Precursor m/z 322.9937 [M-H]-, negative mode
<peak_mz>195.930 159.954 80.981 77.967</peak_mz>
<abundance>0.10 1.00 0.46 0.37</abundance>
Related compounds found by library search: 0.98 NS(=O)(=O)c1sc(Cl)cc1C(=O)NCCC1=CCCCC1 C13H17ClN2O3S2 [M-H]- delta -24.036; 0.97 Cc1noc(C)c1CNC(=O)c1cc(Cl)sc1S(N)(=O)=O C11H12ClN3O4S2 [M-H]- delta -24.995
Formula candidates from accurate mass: C9H11ClFN4O2PS (-1.0 ppm), C10H13ClN2O4S2 (+1.4 ppm), C19HF5 (+3.5 ppm), C9H13F4O2PS2 (-6.5 ppm), C10H14Cl2N4S2 (-8.4 ppm); 107 CHNOPSFCl formulas within 10 ppm
What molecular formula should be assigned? C10H13ClN2O4S2
Parent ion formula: C10H12ClN2O4S2-
Proposed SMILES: NS(=O)(=O)c1sc(Cl)cc1C(=O)NCC1CCCO1
Instrument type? Bruker timsTOF Pro 2
Energy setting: 40 eV
Collision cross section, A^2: 164.9
